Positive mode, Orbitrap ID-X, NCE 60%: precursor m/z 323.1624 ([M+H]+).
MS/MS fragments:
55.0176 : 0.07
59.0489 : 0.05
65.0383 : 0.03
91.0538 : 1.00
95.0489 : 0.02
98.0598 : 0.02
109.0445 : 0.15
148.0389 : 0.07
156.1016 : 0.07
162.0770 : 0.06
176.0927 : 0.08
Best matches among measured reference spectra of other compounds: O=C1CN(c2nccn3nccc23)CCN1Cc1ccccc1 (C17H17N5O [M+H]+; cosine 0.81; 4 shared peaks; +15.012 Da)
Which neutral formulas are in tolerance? C14H27FN2OS2 (+0.7 ppm), C17H18N6O (+2.8 ppm), C13H26N2O5S (-3.5 ppm), C19H24F2S (-4.8 ppm); 20 CHNOPSFCl formulas within 5 ppm
Give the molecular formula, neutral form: C17H18N6O
Annotate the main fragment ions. 55.0176 C3H3O+
Tentative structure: Cn1ncc2c(N3CCN(Cc4ccccc4)C(=O)C3)ncnc21
